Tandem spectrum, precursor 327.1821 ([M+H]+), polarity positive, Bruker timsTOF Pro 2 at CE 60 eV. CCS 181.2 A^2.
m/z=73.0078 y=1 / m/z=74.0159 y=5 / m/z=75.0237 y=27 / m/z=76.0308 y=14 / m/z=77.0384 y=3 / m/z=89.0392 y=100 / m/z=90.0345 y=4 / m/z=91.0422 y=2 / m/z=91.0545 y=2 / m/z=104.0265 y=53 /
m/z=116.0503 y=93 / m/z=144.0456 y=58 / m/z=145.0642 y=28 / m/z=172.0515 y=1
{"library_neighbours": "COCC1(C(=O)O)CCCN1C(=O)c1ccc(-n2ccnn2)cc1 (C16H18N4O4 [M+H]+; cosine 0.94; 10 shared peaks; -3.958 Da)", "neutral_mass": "326.1743", "formula": "C18H22N4O2", "fragments": "144.0456 C9H6NO+; 116.0503 C8H6N+; 89.0392 C7H5+", "diagnostic_ions": "77.0384 = phenyl", "groups": "amide, benzene ring, pyrrolidine", "smiles": "O=C(c1ccc(-n2ccnn2)cc1)N1CCCC1C1CCOCC1"}
